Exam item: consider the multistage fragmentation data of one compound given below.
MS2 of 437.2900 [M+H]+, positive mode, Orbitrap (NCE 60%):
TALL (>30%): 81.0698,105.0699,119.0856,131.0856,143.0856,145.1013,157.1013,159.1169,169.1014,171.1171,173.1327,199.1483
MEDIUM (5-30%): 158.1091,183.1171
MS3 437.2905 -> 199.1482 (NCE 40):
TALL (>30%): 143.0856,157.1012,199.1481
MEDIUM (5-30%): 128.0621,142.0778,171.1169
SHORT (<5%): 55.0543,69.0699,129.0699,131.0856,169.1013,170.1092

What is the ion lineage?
C25H41O6+ -(C10H22O6)-> C15H19+
Based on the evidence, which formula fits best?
C25H40O6
Chemical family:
Hydroxy acids and derivatives / Medium-chain hydroxy acids and derivatives
Identify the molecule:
Simvastatin acid
Report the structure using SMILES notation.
CCC(C)(C)C(=O)OC1CC(C)C=C2C=CC(C)C(CCC(O)CC(O)CC(=O)O)C21
